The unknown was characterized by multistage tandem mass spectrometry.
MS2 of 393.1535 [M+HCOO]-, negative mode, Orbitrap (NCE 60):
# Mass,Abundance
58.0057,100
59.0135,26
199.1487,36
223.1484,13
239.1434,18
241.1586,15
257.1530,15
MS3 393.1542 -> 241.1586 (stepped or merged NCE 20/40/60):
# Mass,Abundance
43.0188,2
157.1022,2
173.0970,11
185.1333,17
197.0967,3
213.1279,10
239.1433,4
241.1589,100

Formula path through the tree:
C20H25O8- -(C3H4O7)-> C17H21O-
{"formula": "C19H24O6", "class": "Lipids and lipid-like molecules > Prenol lipids > Diterpenoids", "np_class": "Terpenoids > Diterpenoids", "name": "Gibberellin A54", "smiles": "C=C1CC23CC1CCC2C12OC(=O)C(C)(C(O)CC1O)C2C3C(=O)O"}
